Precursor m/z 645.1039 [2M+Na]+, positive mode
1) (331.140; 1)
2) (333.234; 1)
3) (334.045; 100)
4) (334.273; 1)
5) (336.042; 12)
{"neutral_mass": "311.0561", "formula": "C14H14ClNO5", "instrument": "Bruker timsTOF Pro 2", "collision_energy": "40 eV", "ccs": "288.5"}
